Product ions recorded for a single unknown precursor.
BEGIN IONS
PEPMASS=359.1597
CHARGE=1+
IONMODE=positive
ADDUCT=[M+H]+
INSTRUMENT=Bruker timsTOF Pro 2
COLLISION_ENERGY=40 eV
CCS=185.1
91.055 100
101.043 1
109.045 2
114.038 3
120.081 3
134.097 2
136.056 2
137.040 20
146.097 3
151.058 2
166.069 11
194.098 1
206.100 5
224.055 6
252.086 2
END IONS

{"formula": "C20H23FN2OS", "name": "N-[(4-benzylthiomorpholin-3-yl)methyl]-3-fluoro-4-methylbenzamide", "smiles": "Cc1ccc(C(=O)NCC2CSCCN2Cc2ccccc2)cc1F"}
